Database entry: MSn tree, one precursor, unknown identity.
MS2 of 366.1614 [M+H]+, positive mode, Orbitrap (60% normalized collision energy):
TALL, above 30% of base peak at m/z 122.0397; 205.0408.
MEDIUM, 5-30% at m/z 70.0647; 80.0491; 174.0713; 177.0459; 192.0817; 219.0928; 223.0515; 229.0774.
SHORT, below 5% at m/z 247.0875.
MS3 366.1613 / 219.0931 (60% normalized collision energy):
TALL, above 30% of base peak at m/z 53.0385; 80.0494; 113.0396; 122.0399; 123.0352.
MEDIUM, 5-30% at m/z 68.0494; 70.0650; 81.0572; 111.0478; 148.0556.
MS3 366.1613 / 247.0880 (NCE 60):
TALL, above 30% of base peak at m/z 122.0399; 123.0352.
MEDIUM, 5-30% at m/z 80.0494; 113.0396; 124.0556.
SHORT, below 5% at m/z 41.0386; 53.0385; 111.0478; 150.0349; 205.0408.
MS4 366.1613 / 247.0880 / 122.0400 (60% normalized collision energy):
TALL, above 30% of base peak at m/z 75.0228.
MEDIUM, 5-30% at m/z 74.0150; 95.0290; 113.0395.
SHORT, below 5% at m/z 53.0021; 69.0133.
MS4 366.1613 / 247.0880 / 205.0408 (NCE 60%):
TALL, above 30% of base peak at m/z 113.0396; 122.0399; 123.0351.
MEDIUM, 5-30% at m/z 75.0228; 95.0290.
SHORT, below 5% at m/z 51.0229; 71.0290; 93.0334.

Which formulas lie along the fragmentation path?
C21H21FN3O2+, minus C9H9NO gives C12H12FN2O+
C21H21FN3O2+, minus C8H9N gives C13H12FN2O2+, minus C3H6 gives C10H6FN2O2+
Q: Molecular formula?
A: C21H20FN3O2
Q: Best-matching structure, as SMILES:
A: CCCOc1cn(-c2ccc(F)cc2)nc1C(=O)N1CCc2ccccc21
